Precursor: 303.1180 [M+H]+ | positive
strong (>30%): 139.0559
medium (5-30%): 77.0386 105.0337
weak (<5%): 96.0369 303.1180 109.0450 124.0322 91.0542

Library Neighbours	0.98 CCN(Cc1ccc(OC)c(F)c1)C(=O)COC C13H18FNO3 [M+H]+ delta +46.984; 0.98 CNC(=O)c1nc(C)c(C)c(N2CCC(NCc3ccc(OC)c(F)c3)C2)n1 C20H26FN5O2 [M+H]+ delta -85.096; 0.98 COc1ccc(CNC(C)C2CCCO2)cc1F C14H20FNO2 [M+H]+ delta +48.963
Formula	C13H19FN2O3S
Smiles	CNS(=O)(=O)C1CCN(Cc2ccc(OC)c(F)c2)C1
Instrument	Bruker timsTOF Pro 2
Collision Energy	20/40/60 eV combined
Ccs	166.6
